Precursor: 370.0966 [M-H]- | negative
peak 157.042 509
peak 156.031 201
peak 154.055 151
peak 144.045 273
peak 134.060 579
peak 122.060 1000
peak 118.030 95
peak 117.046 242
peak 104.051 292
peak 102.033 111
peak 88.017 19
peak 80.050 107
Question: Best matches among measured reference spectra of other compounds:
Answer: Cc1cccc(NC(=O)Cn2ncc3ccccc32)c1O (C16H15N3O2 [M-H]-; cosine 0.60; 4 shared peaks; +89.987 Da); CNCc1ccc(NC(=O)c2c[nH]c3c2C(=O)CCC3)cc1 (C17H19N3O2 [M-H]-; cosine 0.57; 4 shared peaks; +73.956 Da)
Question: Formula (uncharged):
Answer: C19H18ClN3O3
Question: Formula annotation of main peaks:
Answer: 144.045 C9H6NO-, 134.060 C8H8NO-, 122.060 C7H8NO-, 118.030 C7H4NO-, 117.046 C7H5N2-, 104.051 C7H6N-, 102.033 C7H4N-, 80.050 C5H6N-
Question: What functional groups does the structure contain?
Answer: amide, benzene ring, pyridine, aryl chloride
Question: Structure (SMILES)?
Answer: [nH]1c(C)cc(C)c(CNC(=O)c2c(-c3ccccc3Cl)noc2C)c1=O
Question: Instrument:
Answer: Bruker timsTOF Pro 2
Question: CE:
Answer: 60 eV
Question: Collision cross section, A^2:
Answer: 184.3
